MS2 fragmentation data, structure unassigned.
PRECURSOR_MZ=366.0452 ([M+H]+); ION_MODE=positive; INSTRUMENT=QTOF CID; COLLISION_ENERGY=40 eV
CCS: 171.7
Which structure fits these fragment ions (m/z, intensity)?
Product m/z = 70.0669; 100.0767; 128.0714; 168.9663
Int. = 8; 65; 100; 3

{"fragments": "168.9663 C7H6Br+, 128.0714 C6H10NO2+, 100.0767 C5H10NO+, 70.0669 C4H8N+", "formula": "C15H16BrN3O3", "smiles": "O=C(O)C1CCCN1Cc1nc(Cc2cccc(Br)c2)no1"}
